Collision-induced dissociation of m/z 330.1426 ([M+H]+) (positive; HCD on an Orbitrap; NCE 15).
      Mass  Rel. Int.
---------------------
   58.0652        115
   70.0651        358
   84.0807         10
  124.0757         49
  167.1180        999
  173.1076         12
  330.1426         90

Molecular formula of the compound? C15H18F3N3O2. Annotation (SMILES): CN1CC(CN2CC(Oc3ccnc(C(F)(F)F)c3)C2)CC1=O.
